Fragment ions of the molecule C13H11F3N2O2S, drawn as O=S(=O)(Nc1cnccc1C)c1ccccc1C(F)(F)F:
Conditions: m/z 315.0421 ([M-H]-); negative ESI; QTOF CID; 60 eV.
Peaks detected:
idx	mz	height	label
1	145.0272	100	C7H4F3-
2	107.0623	18
3	106.0531	12	C6H6N2-
4	191.0618	7
5	68.9963	4	CF3-
6	106.0567	2
